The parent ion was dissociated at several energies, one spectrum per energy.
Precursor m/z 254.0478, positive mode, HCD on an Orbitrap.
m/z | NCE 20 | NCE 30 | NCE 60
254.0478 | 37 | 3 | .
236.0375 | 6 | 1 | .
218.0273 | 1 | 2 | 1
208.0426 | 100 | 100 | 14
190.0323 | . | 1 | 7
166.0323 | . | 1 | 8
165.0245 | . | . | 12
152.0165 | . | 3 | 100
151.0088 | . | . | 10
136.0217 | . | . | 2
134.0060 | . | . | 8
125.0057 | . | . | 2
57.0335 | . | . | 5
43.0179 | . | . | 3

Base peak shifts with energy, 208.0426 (C10H10NO2S+) first, then 152.0165 (C7H6NOS+) at the top of the ramp.
{"adduct": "[M+H]+", "fragments": "208.0426 C10H10NO2S+, 165.0245 C8H7NOS+, 152.0165 C7H6NOS+, 151.0088 C7H5NOS+", "formula": "C11H11NO4S", "smiles": "CC(O)(Cn1ccc2sccc2c1=O)C(=O)O"}
